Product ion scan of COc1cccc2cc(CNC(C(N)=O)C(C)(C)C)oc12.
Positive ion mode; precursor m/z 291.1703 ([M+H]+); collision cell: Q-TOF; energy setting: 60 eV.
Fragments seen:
118.0419	100	C8H6O+
161.0604	32	C10H9O2+
89.0396	25	C7H5+
146.0372	24	C9H6O2+
90.0474	22	C7H6+
103.0552	5	C8H7+
77.0398	5	C6H5+
92.0268	3
131.0498	3	C9H7O+
CCS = 170.4
